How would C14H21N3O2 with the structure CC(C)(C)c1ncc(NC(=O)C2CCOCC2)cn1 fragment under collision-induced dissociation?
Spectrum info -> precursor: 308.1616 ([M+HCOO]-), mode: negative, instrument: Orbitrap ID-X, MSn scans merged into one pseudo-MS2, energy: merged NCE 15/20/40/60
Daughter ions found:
[262.156,1000] C14H20N3O2-;
[150.104,543] C8H12N3-;
[135.080,104] C7H9N3-;
[134.072,104] C7H8N3-;
[246.125,76] C13H16N3O2-;
[111.045,46] C6H7O2-;
[107.062,25]
